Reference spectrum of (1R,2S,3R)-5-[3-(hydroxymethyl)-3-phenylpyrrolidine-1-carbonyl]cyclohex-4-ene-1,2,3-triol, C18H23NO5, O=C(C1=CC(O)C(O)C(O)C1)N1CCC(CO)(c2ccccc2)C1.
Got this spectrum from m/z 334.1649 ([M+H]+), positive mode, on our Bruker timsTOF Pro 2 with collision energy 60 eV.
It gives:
- Big peaks [30-100%]: 91.055
- Mid-size peaks [5-30%]: 65.039 / 83.050 / 93.034 / 94.067 / 111.045 / 115.055 / 121.030 / 128.063 / 131.086
- Small peaks [0-5%]: 68.050 / 95.050 / 127.054 / 141.071 / 143.085 / 144.082
